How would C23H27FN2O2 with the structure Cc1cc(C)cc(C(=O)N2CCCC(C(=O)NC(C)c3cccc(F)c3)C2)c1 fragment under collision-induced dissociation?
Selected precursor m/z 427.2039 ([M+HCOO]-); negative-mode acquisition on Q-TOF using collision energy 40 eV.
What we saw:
105.072 23
124.076 24 (C7H10NO-)
148.074 29
174.092 147 (C11H12NO-)
216.139 279 (C14H18NO-)
220.114 356 (C13H15FNO-)
381.200 999 (C23H26FN2O2-)
CCS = 202.6
